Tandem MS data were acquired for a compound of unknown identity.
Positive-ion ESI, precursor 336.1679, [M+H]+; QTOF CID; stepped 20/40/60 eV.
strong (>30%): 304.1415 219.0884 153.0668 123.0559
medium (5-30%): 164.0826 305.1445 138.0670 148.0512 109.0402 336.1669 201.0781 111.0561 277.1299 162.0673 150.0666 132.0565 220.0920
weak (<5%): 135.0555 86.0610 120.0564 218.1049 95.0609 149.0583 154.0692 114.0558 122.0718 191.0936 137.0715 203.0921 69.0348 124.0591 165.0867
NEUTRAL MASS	335.1594
PRECURSOR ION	C15H22N5O4+
FRAGMENTS	304.1415 C14H18N5O3+, 153.0668 C7H9N2O2+, 123.0559 C6H7N2O+
NEUTRAL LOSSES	CH4O (methanol) to 304.1415
FORMULA	C15H21N5O4
GROUPS	amide, methoxy, pyrazole
SMILES	COCc1nn(C)cc1C(=O)NC1COCC1Oc1cnn(C)c1
